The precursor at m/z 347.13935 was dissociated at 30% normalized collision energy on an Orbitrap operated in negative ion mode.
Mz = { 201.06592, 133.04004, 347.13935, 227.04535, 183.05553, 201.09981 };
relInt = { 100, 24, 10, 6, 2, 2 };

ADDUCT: [M-H]-
NEUTRAL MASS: 348.1474
FORMULA: C21H20N2O3
FRAGMENTS: 227.04535 C12H7N2O3-, 201.06592 C11H9N2O2-, 133.04004 C7H5N2O-
NAME: N-{2-[(2-phenylbutanoyl)amino]phenyl}-2-furamide
SMILES: CCC(C(=O)Nc1ccccc1NC(=O)c1ccco1)c1ccccc1
